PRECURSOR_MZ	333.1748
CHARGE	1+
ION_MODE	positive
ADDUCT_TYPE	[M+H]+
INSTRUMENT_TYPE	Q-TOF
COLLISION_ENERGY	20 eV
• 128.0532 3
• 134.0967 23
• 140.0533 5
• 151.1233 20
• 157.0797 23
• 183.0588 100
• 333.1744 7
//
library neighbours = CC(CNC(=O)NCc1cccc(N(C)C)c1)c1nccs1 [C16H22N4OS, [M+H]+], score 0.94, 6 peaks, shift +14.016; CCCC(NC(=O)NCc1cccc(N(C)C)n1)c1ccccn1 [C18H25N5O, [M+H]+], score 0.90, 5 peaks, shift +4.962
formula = C17H24N4OS
smiles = Cc1csc(C(C)CNC(=O)NCc2cccc(N(C)C)c2)n1
name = 1-{[3-(dimethylamino)phenyl]methyl}-3-[2-(4-methyl-1,3-thiazol-2-yl)propyl]urea
